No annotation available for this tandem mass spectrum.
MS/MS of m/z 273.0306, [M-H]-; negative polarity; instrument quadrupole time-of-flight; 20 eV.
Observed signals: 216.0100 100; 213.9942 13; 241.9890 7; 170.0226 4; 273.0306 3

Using [M-H]-, the arithmetic 273.0306 + 1.0073 gives 274.0379 Da for M.
The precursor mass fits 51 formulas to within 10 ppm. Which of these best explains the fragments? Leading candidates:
C8H10N4O5S +2.5 ppm, 100%
C11H7ClN6O +3.2 ppm, 100%
C11H9F3N2OS -3.3 ppm, 100%
Coverage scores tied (C11H9F3N2OS, C8H10N4O5S); formula set to C11H9F3N2OS (-3.3 ppm, RDBE 7).
Product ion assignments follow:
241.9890 C10H3F3NOS-, loss of methylamine (CH5N)
216.0100 C9H5F3NS-, loss of C2H3NO
213.9942 C9H3F3NS-, loss of C2H5NO
170.0226 C8H3F3N-, loss of C3H5NOS
Possible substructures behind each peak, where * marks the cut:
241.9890 *C(=O)CSc1ccc(C#N)c(C(F)(F)F)c1
216.0100 *CSc1ccc(C#N)c(C(F)(F)F)c1
213.9942 *CSc1ccc(C#N)c(C(F)(F)F)c1
170.0226 *c1ccc(C#N)c(C(F)(F)F)c1
The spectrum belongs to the C11H9F3N2OS compound CNC(=O)CSc1ccc(C#N)c(C(F)(F)F)c1.
